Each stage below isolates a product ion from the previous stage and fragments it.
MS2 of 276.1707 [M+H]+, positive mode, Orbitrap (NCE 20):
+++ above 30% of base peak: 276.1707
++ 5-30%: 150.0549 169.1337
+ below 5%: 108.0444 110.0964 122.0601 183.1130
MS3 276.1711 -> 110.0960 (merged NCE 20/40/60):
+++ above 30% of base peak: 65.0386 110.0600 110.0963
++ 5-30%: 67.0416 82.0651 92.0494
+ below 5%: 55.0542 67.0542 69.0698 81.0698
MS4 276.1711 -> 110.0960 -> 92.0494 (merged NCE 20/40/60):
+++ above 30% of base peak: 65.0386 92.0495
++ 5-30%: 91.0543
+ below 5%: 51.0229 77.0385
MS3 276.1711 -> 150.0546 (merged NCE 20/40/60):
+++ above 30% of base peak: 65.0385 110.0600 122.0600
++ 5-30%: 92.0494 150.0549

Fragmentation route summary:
C15H22N3O2+ -(C8H10N2O2)-> C7H12N+ -(CH6)-> C6H6N+
C15H22N3O2+ -(C7H14N2)-> C8H8NO2+
Formula: C15H21N3O2
Smiles: c1cccnc1COCC(=O)NC12CCCC1NCC2
Name: N-{octahydrocyclopenta[b]pyrrol-3a-yl}-2-[(pyridin-2-yl)methoxy]acetamide
